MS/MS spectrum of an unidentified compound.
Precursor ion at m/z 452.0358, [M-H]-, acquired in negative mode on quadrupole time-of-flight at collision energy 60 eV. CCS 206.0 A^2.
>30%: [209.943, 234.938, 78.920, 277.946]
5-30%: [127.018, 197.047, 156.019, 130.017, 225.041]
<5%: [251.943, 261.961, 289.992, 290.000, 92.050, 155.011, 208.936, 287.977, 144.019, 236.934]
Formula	C20H16BrN5O3
Smiles	O=C1CCC(c2noc(-c3cc(Br)cc4[nH]c(=O)[nH]c34)n2)CN1c1ccccc1
